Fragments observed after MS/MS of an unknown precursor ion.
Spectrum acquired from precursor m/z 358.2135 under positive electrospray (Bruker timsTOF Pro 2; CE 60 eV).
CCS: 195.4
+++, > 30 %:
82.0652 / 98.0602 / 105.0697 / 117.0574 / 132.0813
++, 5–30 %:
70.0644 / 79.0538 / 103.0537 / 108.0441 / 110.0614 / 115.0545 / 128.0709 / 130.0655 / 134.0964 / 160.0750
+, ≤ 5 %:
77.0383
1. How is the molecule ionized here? [M+H]+
2. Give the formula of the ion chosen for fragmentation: C20H28N3O3+
3. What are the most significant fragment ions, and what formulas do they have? 132.0813 C9H10N+, 130.0655 C9H8N+, 117.0574 C8H7N+, 115.0545 C9H7+, 105.0697 C8H9+, 103.0537 C8H7+, 98.0602 C5H8NO+, 82.0652 C5H8N+
4. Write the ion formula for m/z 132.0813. C9H10N+
5. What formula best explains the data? C20H27N3O3
6. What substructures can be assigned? carboxylic acid; amide; secondary amine; tertiary amine; benzene ring; piperidine; pyrrolidine
7. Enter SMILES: c1ccc2c(c1CN1CCCC1)CCN2C(=O)C1CCC(C(=O)O)NC1
